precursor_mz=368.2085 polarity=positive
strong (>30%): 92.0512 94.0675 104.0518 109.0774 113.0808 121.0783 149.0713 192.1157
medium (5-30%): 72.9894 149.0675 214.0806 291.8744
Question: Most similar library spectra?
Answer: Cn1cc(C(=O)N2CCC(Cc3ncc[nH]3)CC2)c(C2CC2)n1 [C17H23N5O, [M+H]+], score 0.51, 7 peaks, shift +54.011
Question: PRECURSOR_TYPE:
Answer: [M+H]+
Question: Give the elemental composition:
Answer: C20H25N5O2
Question: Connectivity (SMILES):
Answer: Cc1ccc(NC(=O)C2CCN(C(=O)C3CCn4cncc4C3)CC2)nc1
Question: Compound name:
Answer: 1-{5H,6H,7H,8H-imidazo[1,5-a]pyridine-7-carbonyl}-N-(5-methylpyridin-2-yl)piperidine-4-carboxamide
Question: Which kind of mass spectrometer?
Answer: Bruker timsTOF Pro 2
Question: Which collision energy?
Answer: 60 eV
Question: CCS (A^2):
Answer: 195.9
